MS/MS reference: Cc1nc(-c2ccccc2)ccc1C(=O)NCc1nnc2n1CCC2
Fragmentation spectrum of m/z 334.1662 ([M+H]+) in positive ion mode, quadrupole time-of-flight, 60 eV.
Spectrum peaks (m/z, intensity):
strong (>30%): 141.0705 153.0580 [C11H7N+] 167.0738 [C12H9N+] 168.0811 [C12H10N+]
medium (5-30%): 91.0547 115.0548 128.0631 140.0502 151.0551 [C12H7+] 196.0766 [C13H10NO+]
weak (<5%): 152.0503 [C11H6N+] 166.0660 [C12H8N+]
Ion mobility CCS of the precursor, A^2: 190.6
